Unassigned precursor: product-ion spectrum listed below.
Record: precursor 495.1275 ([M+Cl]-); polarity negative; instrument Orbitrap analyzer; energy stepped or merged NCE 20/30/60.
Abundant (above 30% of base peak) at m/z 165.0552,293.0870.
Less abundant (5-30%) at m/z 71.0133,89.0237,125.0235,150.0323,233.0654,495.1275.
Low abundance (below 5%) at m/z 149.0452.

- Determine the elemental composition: C20H28O12
- Can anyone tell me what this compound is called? Apiopaeonoside
- Give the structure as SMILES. COc1ccc(C(C)=O)c(OC2OC(COC3OCC(O)(CO)C3O)C(O)C(O)C2O)c1
- It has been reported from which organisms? Paeonia suffruticosa
